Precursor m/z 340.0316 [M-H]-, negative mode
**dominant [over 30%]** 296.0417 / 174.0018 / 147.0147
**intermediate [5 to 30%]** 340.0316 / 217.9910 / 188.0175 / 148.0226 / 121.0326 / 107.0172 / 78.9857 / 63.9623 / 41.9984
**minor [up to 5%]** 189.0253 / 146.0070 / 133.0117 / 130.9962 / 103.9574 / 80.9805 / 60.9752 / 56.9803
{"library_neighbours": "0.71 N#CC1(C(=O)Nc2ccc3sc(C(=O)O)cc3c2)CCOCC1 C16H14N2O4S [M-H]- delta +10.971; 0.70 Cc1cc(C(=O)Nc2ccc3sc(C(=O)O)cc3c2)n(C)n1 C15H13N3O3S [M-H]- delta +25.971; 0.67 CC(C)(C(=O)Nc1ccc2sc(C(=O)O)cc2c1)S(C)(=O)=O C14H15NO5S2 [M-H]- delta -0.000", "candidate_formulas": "C10H11F3N3O5P (+0.1 ppm), C14H15NO5S2 (-0.8 ppm), C9H14Cl2FN7S (-1.1 ppm), C14H7N5O6 (-2.2 ppm); 49 CHNOPSFCl formulas within 5 ppm", "formula": "C14H15NO5S2", "fragments": "296.0417 C13H14NO3S2-, 174.0018 C9H4NOS-, 147.0147 C8H5NS-, 121.0326 C4H9O2S-, 107.0172 C3H7O2S-, 78.9857 CH3O2S-, 63.9623 O2S-, 41.9984 CNO-", "neutral_losses": "CO2 (carbon dioxide) to 296.0417", "groups": "carboxylic acid, amide, sulfone, benzene ring, thiophene", "smiles": "CC(C)S(=O)(=O)CC(=O)Nc1ccc2sc(C(=O)O)cc2c1", "instrument": "Orbitrap ID-X, MSn scans merged into one pseudo-MS2", "collision_energy": "NCE 15/20/40/60 merged"}
